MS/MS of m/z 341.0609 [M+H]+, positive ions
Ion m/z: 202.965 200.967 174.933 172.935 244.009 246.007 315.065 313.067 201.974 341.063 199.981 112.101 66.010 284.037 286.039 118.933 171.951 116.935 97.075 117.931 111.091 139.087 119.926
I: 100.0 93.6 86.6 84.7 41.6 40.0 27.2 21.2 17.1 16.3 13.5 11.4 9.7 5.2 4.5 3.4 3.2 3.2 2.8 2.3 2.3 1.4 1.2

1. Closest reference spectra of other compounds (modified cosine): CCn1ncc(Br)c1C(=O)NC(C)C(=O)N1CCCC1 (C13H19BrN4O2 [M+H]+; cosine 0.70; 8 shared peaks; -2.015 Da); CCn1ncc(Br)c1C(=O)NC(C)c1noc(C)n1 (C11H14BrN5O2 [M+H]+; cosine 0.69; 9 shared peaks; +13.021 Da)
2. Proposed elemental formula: C13H17BrN4O2
3. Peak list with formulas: 313.067 C12H18BrN4O+, 244.009 C8H11BrN3O+, 201.974 C6H7BrN2O+, 200.967 C6H6BrN2O+, 199.981 C6H7BrN3+, 172.935 C4H2BrN2O+, 171.951 C4H3BrN3+, 112.101 C6H12N2+
4. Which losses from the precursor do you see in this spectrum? CO (carbon monoxide) to 313.067
5. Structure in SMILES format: n1(CC)cc(Br)c(C(=O)N2CCN(C3CC3)C(=O)C2)n1
6. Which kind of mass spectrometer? Bruker timsTOF Pro 2
7. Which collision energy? stepped 20/40/60 eV
8. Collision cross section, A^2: 169.6
